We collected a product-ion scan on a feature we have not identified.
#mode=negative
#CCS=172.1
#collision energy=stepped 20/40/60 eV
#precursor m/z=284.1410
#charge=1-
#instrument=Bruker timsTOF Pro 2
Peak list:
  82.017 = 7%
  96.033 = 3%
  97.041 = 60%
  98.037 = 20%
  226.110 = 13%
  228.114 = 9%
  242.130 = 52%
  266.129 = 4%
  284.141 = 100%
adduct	[M-H]-
formula	C16H19N3O2
smiles	C1CCCc2cccc(NCC(=O)Nc3cc(C)on3)c21
